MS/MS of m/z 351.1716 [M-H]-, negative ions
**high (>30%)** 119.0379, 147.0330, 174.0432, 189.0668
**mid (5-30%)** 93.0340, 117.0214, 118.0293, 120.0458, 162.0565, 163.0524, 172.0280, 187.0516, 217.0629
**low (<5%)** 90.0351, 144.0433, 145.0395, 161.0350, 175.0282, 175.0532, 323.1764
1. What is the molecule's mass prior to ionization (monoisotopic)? 352.1787
2. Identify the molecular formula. C21H24N2O3
3. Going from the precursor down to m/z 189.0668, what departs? C11H14O
4. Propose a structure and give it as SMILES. CC(Cc1ccc(C(C)C)cc1)NC(=O)c1ccc2c(c1)OCC(=O)N2
5. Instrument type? Bruker timsTOF Pro 2
6. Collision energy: 60 eV
7. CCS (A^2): 199.9
